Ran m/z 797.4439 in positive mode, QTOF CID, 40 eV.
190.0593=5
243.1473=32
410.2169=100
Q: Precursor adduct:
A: [2M+Na]+
Q: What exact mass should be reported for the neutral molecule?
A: 387.2270
Q: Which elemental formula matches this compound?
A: C20H29N5O3
Q: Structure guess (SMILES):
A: COCCn1ccc(NC(=O)NC2CN(Cc3ccccc3)CCC2CO)n1
Q: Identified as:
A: 1-[1-benzyl-4-(hydroxymethyl)piperidin-3-yl]-3-[1-(2-methoxyethyl)-1H-pyrazol-3-yl]urea
